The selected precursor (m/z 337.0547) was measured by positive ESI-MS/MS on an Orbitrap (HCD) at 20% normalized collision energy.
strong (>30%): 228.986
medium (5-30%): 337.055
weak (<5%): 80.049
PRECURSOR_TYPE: [M+H]+. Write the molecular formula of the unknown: C15H17BrN2O2. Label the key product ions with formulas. 228.986 C9H10BrO2+. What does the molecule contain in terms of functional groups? methoxy; secondary amine; benzene ring; pyridine; aryl bromide. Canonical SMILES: COc1cc(CNCc2ccncc2)cc(Br)c1OC.
